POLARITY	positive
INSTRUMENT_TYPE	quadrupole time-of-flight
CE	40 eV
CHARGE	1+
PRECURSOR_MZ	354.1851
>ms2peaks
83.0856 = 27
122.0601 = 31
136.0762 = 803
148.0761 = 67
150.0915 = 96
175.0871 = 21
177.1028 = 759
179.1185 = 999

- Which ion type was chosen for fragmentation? [M+H]+
- Top-ranked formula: C17H27N3O3S
- Any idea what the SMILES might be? CN(C1CCCCC1)S(=O)(=O)N1CCN(c2cccc(O)c2)CC1
